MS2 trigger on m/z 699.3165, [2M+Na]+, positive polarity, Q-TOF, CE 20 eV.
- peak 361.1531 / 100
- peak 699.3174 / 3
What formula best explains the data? C20H22N2O3. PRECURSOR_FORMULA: C40H44N4NaO6+.
